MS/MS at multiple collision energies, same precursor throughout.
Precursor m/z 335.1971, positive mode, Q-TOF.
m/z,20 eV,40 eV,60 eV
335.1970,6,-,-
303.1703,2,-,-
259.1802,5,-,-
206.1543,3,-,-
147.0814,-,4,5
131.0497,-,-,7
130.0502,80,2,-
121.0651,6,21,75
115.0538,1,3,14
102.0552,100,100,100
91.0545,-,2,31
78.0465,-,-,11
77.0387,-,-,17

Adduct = [M+H]+
Formula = C18H26N2O4
Smiles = C1CCCN(C(=O)CN(C)C(=O)OC)C(c2ccc(OC)cc2)C1
